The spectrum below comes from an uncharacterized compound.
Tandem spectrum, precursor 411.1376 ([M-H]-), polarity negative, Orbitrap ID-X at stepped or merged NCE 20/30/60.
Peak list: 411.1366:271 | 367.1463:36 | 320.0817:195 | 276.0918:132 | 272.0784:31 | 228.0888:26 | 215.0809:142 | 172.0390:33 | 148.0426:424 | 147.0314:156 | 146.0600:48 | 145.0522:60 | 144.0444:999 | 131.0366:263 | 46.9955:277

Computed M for [M-H]-: 411.1376 + 1.0073 = 412.1449
90 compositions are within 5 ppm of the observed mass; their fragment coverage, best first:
C22H24N2O4S -1.9 ppm, 100%
C12H22F2N8O4S -1.0 ppm, 94%
C13H26FN6O4PS -2.2 ppm, 94%
Formula C22H24N2O4S matches the most product ion signal (-1.9 ppm, 12 rings plus double bonds).
Sub-formulas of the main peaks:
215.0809 C12H11N2O2-, loss of C10H12O2S
148.0426 C5H10NO2S-, loss of C17H13NO2
144.0444 C9H6NO-, loss of C13H17NO3S
131.0366 C8H5NO-, loss of C14H18NO3S
46.9955 CH3S-, loss of C21H20N2O4
Annotation: CSCCC(NC(=O)Cn1ccc2cc(OCc3ccccc3)ccc21)C(=O)O, C22H24N2O4S
